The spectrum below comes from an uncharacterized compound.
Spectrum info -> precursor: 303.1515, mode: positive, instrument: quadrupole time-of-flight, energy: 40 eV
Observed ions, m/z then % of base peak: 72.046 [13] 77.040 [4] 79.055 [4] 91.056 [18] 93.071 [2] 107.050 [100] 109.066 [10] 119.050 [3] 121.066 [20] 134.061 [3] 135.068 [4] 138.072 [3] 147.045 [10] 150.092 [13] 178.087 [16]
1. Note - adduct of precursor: [M+H]+
2. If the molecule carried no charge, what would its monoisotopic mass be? 302.1431
3. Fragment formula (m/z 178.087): C10H12NO2+
4. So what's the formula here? C17H19FN2O2
5. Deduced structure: CNC(=O)COc1ccccc1CNc1cc(C)ccc1F
6. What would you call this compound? 2-(2-{[(2-fluoro-5-methylphenyl)amino]methyl}phenoxy)-N-methylacetamide
